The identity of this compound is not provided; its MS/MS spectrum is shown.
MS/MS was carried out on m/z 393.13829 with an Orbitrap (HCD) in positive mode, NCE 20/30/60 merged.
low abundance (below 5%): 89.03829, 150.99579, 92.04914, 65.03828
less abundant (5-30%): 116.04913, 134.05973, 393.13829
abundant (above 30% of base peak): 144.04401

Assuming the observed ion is [M+H]+, M is 393.13829 - 1.0073 = 392.1310 Da.
Taking C21H20N4O2S from the 73 candidates at 5 ppm (+0.8 ppm error, RDBE 14).
Going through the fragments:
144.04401 C9H6NO+, loss of C12H15N3OS
134.05973 C8H8NO+, loss of C13H13N3OS
116.04913 C8H6N+, loss of C13H15N3O2S
Bond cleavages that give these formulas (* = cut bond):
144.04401 *C(=O)c1cc2ccccn2c1
116.04913 *c1cc2ccccn2c1
Our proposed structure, O=C(c1cc2ccccn2c1)N1CCCC(Cc2nc(-c3ccsc3)no2)C1, matches the formula C21H20N4O2S.
